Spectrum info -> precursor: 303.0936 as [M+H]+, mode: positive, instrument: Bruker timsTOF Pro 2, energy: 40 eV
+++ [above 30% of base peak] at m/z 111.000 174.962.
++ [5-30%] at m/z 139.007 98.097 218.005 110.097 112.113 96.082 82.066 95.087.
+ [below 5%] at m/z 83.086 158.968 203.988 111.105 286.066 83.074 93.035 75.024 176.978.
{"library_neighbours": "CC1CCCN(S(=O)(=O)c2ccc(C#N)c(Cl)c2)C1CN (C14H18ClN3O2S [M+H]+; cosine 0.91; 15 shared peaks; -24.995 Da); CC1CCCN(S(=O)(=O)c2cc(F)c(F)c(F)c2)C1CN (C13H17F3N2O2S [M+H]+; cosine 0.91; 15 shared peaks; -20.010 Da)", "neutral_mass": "302.0856", "formula": "C13H19ClN2O2S", "fragments": "218.005 C8H9ClNO2S+; 174.962 C6H4ClO2S+; 112.113 C7H14N+; 110.097 C7H12N+; 98.097 C6H12N+; 96.082 C6H10N+; 95.087 C7H11+; 82.066 C5H8N+", "smiles": "c1(S(=O)(=O)N2CCCC(C)C2CN)ccccc1Cl", "name": "1-[1-(2-chlorobenzenesulfonyl)-3-methylpiperidin-2-yl]methanamine"}
